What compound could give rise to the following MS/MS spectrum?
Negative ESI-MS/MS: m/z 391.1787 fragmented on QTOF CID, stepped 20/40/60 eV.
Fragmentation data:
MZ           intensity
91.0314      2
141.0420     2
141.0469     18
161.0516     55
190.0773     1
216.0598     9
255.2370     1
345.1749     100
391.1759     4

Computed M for [M+HCOO]-: 391.1787 - 44.9982 = 346.1805
Taking C18H23FN4O2 from the 42 candidates at 10 ppm (0.0 ppm error, RDBE 9).
Main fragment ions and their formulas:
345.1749 C18H22FN4O2-, loss of formic acid from the adduct (CH2O2)
216.0598 C11H7FN3O-, loss of C8H17NO3
161.0516 C9H6FN2-, loss of C10H18N2O4
The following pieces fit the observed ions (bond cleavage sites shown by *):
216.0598 *C(=O)NCc1ccc(-n2ccnc2)c(F)c1
161.0516 *c1ccc(-n2ccnc2)c(F)c1
Solution: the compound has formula C18H23FN4O2 and SMILES COC1CCCCC1NC(=O)NCc1ccc(-n2ccnc2)c(F)c1.
